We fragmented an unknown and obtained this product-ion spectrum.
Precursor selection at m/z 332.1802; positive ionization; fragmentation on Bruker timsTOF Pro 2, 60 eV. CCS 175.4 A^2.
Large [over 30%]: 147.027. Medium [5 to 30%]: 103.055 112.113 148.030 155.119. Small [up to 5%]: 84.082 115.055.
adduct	[M+H]+
formula	C18H25N3OS
smiles	CCN1CCC(NC(=O)N(C)Cc2csc3ccccc23)CC1
